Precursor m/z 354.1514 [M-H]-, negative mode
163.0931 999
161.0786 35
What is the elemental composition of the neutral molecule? C21H22FNO3. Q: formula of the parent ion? C21H21FNO3-. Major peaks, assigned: 163.0931 C11H12F-; 161.0786 C11H10F-. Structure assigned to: methyl 4-({[1-(3-fluorophenyl)cyclopentyl]formamido}methyl)benzoate. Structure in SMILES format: COC(=O)c1ccc(CNC(=O)C2(c3cccc(F)c3)CCCC2)cc1. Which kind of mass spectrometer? Bruker timsTOF Pro 2. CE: 40 eV. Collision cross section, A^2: 190.6.
